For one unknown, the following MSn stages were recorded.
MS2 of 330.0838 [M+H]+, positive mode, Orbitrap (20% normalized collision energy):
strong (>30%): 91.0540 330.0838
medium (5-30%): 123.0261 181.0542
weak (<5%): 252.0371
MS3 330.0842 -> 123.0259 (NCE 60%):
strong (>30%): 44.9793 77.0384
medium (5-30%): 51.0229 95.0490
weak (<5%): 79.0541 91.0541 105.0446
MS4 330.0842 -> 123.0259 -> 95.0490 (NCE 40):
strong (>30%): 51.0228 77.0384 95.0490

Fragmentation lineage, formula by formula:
C15H16N5S2+ -(C8H9N5S)-> C7H7S+
Neutral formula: C15H15N5S2. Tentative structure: CSc1nc(C)cc(-n2cnc(SCc3ccccc3)n2)n1.
